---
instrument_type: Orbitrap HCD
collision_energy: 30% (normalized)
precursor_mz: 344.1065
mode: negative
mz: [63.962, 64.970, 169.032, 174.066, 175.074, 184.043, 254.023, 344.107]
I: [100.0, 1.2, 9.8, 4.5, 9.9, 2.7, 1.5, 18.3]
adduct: [M-H]-
neutral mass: 345.1147
formula: C17H19N3O3S
smiles: c1c(C)cccc1CS(=O)(=O)NCc1ccc(-c2ccnn2C)o1
